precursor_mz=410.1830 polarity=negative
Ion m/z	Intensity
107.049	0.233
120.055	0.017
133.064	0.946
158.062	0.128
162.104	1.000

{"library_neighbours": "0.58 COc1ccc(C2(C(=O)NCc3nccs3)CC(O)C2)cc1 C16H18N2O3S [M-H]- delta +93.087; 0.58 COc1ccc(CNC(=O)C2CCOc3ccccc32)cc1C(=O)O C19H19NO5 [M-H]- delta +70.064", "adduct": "[M+HCOO]-", "formula": "C20H23N5O2", "precursor_ion": "C21H24N5O4-", "smiles": "N1(c2ccccc2)CC(NC(=O)Nc2ccc(N3CCCC3)nc2)CC1=O", "name": "3-(5-oxo-1-phenylpyrrolidin-3-yl)-1-[6-(pyrrolidin-1-yl)pyridin-3-yl]urea", "instrument": "Bruker timsTOF Pro 2", "collision_energy": "60 eV", "ccs": "212.9"}
